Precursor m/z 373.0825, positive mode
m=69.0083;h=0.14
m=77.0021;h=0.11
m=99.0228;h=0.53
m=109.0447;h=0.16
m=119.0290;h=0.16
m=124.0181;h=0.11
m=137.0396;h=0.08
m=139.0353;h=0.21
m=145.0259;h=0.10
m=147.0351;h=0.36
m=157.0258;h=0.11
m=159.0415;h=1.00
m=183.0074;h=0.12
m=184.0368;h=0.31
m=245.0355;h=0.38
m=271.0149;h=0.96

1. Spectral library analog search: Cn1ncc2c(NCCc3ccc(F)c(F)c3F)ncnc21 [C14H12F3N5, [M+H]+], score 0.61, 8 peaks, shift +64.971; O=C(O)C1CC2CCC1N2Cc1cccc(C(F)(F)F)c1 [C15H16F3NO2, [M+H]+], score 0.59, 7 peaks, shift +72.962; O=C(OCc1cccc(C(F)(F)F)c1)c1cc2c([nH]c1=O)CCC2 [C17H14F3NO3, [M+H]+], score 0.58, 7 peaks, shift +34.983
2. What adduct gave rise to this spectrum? [M+H]+
3. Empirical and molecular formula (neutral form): C16H15F3N2O3S
4. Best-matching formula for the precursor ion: C16H16F3N2O3S+
5. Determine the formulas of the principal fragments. 271.0149 C11H6F3N2OS+, 245.0355 C10H8F3N2S+, 109.0447 C7H6F+, 77.0021 C5HO+
6. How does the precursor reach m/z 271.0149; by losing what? C5H10O2
7. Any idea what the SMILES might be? c1c(F)cc(F)c(-c2nc(NC(=O)C(CC)C(=O)OC)sc2C)c1F
8. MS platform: Orbitrap ID-X, MSn scans merged into one pseudo-MS2
9. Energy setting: NCE 20/30/40/60 merged
